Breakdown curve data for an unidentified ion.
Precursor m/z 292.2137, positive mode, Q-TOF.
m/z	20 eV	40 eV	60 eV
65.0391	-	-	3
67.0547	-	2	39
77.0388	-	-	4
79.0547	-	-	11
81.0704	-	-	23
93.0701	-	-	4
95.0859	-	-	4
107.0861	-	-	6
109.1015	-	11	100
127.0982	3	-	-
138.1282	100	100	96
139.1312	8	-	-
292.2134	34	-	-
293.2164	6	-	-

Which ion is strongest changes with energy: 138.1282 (C9H16N+) at the low end, 109.1015 (C8H13+) at the high end.
adduct: [M+H]+
formula: C15H25N5O
smiles: CCn1cc(CNC(=O)C2NCCC3CCCCC32)nn1
